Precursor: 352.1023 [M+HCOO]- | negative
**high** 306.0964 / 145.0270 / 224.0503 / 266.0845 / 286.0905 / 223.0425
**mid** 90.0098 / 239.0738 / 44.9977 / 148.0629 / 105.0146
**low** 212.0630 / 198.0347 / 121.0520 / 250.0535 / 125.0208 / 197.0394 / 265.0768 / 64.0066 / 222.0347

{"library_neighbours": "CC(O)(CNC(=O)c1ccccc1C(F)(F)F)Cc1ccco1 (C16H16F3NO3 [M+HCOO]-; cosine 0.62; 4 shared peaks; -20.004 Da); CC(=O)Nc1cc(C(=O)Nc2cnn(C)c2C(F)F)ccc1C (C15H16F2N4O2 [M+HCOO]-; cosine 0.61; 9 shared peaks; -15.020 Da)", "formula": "C14H12F3N5", "precursor_ion": "C15H13F3N5O2-", "fragments": "306.0964 C14H11F3N5-, 286.0905 C14H10F2N5-, 266.0845 C14H9FN5-, 148.0629 C6H6N5-, 145.0270 C7H4F3-", "neutral_losses": "CH2O2 (formic acid from the adduct) to 306.0964", "name": "1-methyl-N-[2-(2,3,4-trifluorophenyl)ethyl]-1H-pyrazolo[3,4-d]pyrimidin-4-amine", "smiles": "n1cc2c(NCCc3ccc(F)c(F)c3F)ncnc2n1C", "instrument": "Orbitrap ID-X, MSn scans merged into one pseudo-MS2", "collision_energy": "NCE 15/20/40/60 merged"}
